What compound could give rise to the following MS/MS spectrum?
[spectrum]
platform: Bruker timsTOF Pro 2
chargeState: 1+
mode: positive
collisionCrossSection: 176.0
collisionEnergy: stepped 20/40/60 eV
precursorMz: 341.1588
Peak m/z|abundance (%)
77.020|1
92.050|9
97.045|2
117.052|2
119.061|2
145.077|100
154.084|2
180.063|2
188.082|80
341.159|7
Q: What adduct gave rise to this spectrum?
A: [M+H]+
Q: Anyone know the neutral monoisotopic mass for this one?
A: 340.1511
Q: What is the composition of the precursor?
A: C16H20F3N4O+
Q: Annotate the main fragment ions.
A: 188.082 C10H10N3O+; 145.077 C9H9N2+; 92.050 C6H6N+
Q: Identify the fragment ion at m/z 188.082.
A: C10H10N3O+
Q: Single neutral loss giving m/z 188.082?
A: C6H10F3N
Q: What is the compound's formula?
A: C16H19F3N4O
Q: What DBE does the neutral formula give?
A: 8
Q: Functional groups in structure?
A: urea; benzene ring; piperidine; imidazole; trifluoromethyl
Q: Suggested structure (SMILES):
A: CC(NC(=O)N1CCCC(C(F)(F)F)C1)c1nc2ccccc2[nH]1
